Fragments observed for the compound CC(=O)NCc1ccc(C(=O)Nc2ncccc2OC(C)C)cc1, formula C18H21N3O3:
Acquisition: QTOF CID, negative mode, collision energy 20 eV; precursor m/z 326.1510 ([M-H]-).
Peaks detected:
{(326.1509 100)(C18H20N3O3-) (284.1038 94)(C15H14N3O3-) (283.0963 84)(C15H13N3O3-) (266.0933 22)(C15H12N3O2-) (135.0201 9)(C6H3N2O2-)}
